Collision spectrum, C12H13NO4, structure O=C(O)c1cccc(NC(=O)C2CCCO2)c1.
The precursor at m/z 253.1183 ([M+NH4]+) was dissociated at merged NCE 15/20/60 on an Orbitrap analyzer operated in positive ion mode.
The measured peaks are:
strong (>30%): 71.0487 236.0916
medium (5-30%): 41.0384 43.0540 138.0546
